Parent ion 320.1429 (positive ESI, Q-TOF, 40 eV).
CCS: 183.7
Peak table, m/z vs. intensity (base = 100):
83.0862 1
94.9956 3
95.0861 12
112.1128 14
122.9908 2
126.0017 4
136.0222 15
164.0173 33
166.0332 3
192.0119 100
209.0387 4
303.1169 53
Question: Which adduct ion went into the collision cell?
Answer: [M+H]+
Question: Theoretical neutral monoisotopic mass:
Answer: 319.1354
Question: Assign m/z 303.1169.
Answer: C16H19N2O2S+
Question: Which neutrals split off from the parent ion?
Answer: H3N (ammonia) to 303.1169
Question: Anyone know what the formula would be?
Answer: C16H21N3O2S
Question: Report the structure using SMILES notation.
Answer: Cc1nc(-c2cc(C(=O)N3CCCC(C)C3CN)co2)cs1
